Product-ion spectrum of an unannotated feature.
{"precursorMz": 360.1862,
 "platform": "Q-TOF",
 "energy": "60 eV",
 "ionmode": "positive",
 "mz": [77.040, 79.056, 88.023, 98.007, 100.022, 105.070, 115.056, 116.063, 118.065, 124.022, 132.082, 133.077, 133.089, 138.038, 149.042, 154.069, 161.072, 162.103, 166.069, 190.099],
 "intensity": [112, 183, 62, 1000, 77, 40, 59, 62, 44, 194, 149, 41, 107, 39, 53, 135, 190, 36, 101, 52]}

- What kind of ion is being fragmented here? [M+H]+
- Mass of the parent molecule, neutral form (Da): 359.1780
- What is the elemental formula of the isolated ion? C18H26N5OS+
- Annotated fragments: 166.069 C9H12NS+, 161.072 C9H9N2O+, 154.069 C8H12NS+, 149.042 C9H9S+, 124.022 C6H6NS+, 100.022 C4H6NS+, 98.007 C4H4NS+, 79.056 C6H7+
- Propose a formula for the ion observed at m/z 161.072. C9H9N2O+
- Which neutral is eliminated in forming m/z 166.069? C9H14N4O
- Which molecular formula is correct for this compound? C18H25N5OS
- RDBE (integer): 9
- Substructure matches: amide; secondary amine; pyrazole; thiazole
- What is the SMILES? NC(=O)c1cnn2c1CC(CNCc1cnc(C3CCCC3)s1)CC2
- Title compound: 5-({[(2-cyclopentyl-1,3-thiazol-5-yl)methyl]amino}methyl)-4H,5H,6H,7H-pyrazolo[1,5-a]pyridine-3-carboxamide
